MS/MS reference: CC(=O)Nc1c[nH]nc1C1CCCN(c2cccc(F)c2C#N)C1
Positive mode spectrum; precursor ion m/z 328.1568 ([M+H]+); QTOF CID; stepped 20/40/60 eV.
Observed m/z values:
(96.0562,11); (133.0767,11); (149.0515,20); (150.1032,20); (189.0832,34); (192.1143,13); (286.1474,70); (328.1575,100)
Collision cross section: 173.3
